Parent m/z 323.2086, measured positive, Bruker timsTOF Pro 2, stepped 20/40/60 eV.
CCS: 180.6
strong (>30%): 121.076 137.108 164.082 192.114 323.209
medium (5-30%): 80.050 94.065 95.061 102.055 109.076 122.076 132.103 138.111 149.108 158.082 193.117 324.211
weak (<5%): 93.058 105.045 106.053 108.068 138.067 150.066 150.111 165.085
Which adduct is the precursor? [M+H]+. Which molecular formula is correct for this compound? C16H26N4O3. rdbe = 6. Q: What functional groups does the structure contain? methoxy, urea, morpholine, pyrazole. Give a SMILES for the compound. COCC1CN(C(=O)NCc2c(C3CCC3)cnn2C)CCO1.
